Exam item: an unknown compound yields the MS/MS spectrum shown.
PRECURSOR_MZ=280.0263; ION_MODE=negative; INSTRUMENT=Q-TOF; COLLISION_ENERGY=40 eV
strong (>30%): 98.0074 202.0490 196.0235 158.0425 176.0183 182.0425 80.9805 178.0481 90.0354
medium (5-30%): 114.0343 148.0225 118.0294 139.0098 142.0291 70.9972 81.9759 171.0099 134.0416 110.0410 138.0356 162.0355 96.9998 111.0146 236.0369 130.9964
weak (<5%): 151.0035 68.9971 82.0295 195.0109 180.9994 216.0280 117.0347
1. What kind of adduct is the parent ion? [M-H]-
2. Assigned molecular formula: C10H10F3NO3S
3. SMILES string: CC(CC(=O)Nc1cc(C(=O)O)cs1)C(F)(F)F
